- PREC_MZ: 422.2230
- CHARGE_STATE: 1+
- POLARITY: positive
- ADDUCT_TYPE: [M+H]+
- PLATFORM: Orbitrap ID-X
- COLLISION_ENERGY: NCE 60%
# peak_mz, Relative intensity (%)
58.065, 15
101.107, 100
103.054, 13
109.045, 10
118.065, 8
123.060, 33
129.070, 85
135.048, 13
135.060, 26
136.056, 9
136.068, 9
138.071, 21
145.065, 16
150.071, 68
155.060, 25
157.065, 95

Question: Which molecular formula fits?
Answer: C25H28FN3O2
Question: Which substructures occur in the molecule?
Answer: amide, tertiary amine, benzene ring, piperazine, aryl fluoride
Question: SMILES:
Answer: CN1CCN(C(CNC(=O)COc2ccc3ccccc3c2)c2ccc(F)cc2)CC1
